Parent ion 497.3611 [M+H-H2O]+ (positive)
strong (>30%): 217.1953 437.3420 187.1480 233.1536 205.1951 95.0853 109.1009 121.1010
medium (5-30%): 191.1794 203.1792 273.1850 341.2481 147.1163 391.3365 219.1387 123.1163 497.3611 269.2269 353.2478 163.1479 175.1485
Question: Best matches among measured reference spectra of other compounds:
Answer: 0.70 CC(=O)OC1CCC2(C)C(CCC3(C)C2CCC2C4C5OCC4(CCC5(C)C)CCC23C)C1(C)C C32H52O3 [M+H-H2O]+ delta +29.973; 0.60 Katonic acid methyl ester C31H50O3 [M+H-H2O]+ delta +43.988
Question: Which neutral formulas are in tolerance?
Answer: C25H53ClF2N4S (-0.7 ppm), C32H50O5 (-2.8 ppm), C28H54N2O2S2 (+3.3 ppm); 40 CHNOPSFCl formulas within 5 ppm
Question: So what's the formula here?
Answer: C32H50O5
Question: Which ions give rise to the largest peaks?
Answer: 437.3420 C30H45O2+, 233.1536 C15H21O2+, 217.1953 C16H25+, 205.1951 C15H25+, 187.1480 C14H19+, 121.1010 C9H13+, 109.1009 C8H13+, 95.0853 C7H11+
Question: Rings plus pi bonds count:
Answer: 8
Question: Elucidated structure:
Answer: CC(=O)OC1CCC2(C)C(CCC3(C)C2C(O)C=C2C4C(C)C(C)CCC4(C)CCC23C)C1(C)C(=O)O
Question: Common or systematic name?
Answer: 3-O-acetyl-11-hydroxy-beta-boswellic acid
Question: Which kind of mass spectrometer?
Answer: Orbitrap ID-X
Question: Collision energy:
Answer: 20% (normalized)
